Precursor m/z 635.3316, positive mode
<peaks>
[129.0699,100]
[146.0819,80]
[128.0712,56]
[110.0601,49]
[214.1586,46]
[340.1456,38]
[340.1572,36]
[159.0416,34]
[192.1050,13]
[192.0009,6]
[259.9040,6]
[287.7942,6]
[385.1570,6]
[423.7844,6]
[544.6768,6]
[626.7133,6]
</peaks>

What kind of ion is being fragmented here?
[2M+H]+
What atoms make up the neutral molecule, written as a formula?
C18H23NO4
Formula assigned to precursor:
C36H47N2O8+
Which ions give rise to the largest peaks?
146.0819 C6H12NO3+, 129.0699 C10H9+, 128.0712 C6H10NO2+
Output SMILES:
O=C(O)CC1CN(C(=O)CC2CCc3ccccc3C2)CCO1
MS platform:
Bruker timsTOF Pro 2
CE:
60 eV
CCS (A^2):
240.6
